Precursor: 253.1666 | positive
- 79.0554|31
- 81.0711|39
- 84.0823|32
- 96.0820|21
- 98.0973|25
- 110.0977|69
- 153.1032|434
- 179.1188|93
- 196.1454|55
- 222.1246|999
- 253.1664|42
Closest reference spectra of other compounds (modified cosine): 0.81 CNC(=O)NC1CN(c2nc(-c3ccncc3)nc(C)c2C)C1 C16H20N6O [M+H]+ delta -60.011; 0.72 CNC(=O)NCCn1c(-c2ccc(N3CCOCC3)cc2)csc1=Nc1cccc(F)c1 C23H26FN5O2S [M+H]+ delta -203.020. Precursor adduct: [M+H]+. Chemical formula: C12H20N4O2. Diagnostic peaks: 84.0823 = tetrahydropyridinium (piperidine type). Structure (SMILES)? CNC(=O)NCC1CCCCN1Cc1ccon1. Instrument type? Bruker timsTOF Pro 2. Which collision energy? 20/40/60 eV combined. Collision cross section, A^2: 154.7.
